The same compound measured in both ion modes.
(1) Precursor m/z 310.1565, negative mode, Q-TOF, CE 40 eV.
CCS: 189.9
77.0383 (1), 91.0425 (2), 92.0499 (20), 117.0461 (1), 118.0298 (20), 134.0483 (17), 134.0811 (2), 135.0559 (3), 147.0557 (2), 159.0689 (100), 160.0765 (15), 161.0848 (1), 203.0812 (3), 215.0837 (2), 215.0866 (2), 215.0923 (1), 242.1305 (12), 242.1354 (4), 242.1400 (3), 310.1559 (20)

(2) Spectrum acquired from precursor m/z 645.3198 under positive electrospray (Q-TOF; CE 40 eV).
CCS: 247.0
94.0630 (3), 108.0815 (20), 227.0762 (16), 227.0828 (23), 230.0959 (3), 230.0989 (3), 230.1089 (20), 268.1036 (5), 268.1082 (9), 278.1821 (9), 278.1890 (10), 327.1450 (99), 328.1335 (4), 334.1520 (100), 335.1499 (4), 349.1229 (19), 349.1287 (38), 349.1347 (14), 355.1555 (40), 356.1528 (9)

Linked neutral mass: 311.1638 from 310.1565 as [M-H]-, 311.1653 from 645.3198 as [2M+Na]+
Molecular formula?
C18H21N3O2
For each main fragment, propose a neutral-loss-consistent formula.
from the [M-H]- precursor, 160.0765 C10H10NO-; 159.0689 C10H9NO-; 134.0483 C7H6N2O-; 118.0298 C7H4NO-; 92.0499 C6H6N-
Propose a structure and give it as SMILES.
c1cc(C(=O)NCc2ccc(C)n2C)ccc1NC(=O)C1CC1
Give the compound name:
4-cyclopropaneamido-N-[(1,5-dimethyl-1H-pyrrol-2-yl)methyl]benzamide
